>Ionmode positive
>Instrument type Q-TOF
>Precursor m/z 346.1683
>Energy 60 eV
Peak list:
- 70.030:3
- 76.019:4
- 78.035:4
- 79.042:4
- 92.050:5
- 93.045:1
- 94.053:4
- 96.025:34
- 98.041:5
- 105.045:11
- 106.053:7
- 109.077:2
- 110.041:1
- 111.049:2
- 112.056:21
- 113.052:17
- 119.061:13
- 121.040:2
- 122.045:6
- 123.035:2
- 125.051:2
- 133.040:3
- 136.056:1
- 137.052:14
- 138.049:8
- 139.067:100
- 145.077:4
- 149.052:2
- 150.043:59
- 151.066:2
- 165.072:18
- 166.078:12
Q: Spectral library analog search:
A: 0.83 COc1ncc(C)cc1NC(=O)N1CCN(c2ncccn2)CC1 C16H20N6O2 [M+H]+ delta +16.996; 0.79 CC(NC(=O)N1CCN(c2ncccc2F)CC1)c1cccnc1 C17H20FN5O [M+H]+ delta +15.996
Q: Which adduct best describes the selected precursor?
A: [M+H]+
Q: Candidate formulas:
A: C9H22ClF2N9O (+1.8 ppm), C17H20FN5O2 (+2.7 ppm), C9H25ClFN9S (-4.6 ppm), C12H20F5N5O (+6.4 ppm), C14H21F6N3 (-8.5 ppm); 49 CHNOPSFCl formulas within 10 ppm
Q: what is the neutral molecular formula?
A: C17H20FN5O2
Q: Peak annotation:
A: 166.078 C8H9FN3+; 145.077 C9H9N2+; 139.067 C7H8FN2+; 137.052 C7H6FN2+; 113.052 C5H6FN2+; 98.041 C5H5FN+; 96.025 C5H3FN+; 76.019 C5H2N+
Q: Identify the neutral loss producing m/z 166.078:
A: C9H12N2O2
Q: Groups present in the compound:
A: methoxy; urea; pyridine; piperazine; aryl fluoride
Q: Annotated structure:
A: COc1ncc(C)cc1NC(=O)N1CCN(c2ncccc2F)CC1
Q: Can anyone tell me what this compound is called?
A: 4-(3-fluoropyridin-2-yl)-N-(2-methoxy-5-methylpyridin-3-yl)piperazine-1-carboxamide
